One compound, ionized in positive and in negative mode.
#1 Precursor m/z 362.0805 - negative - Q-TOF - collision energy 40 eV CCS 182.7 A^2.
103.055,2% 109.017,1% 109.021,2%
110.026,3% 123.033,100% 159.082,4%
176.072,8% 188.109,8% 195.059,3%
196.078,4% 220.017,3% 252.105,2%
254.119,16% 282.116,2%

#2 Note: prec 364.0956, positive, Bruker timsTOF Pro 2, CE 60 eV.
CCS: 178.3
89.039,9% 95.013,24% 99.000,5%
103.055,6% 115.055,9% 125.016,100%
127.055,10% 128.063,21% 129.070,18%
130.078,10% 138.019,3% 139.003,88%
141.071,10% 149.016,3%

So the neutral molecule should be 363.0878 from 362.0805 as [M-H]-; 363.0883 from 364.0956 as [M+H]+.
formula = C18H18ClNO5
fragments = from the [M+H]+ precursor, 139.003 C6H3O4+, 129.070 C10H9+, 128.063 C10H8+, 125.016 C7H6Cl+, 95.013 C5H3O2+
smiles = O=C(O)c1ccc(C(=O)NCC2(c3ccccc3Cl)CCOCC2)o1
